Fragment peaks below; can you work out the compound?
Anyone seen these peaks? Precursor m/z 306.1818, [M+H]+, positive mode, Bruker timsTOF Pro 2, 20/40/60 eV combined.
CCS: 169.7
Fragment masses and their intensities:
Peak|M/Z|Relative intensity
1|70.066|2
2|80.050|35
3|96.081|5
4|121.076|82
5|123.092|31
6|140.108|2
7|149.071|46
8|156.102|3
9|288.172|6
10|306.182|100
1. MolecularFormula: C16H23N3O3
2. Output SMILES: Cc1nc(C)c(C(=O)N2CCCC(CCC(=O)O)C2)nc1C
